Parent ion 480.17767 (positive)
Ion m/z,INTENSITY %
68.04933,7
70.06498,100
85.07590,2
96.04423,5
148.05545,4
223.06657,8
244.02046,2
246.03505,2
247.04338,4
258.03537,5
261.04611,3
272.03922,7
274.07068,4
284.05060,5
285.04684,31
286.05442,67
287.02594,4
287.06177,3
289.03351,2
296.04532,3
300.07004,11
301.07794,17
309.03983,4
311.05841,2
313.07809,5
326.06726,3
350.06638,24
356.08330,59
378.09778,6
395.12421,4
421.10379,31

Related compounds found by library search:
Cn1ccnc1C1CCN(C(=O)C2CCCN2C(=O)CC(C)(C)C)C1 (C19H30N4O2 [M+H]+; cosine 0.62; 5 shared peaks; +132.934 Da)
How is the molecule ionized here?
[M+H]+
Suggest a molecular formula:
C23H25ClF3N5O
Diagnostic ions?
70.06498 = pyrrolinium (proline/pyrrolidine immonium)
Give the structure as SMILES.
CC(C)NC(=O)N1CCC(N=C2Nc3cc(F)ccc3N(CC(F)F)c3ccc(Cl)cc32)C1
Name:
NVS-PAK1-1
Instrument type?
Orbitrap ID-X
Which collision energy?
NCE 60
